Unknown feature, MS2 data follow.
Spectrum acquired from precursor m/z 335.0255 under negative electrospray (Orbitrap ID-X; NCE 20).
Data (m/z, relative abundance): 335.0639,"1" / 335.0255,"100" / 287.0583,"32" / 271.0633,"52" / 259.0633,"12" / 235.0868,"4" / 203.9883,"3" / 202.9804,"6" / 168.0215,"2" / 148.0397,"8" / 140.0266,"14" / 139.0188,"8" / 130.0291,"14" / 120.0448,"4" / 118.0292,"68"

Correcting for [M-H]-, the parent compound comes out at 335.0255 + 1.0073 = 336.0328 Da.
Accurate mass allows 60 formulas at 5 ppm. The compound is C15H13ClN2O3S (-2.3 ppm, 10 rings plus double bonds).
Fragment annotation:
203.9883 C7H7ClNO2S-, loss of C8H5NO
140.0266 C7H7ClN-, loss of C8H5NO3S
130.0291 C8H4NO-, loss of C7H8ClNO2S
120.0448 C7H6NO-, loss of C8H6ClNO2S
118.0292 C7H4NO-, loss of C8H8ClNO2S
Compound: Cc1ccc(NS(=O)(=O)Cc2noc3ccccc23)c(Cl)c1; Formula: C15H13ClN2O3S
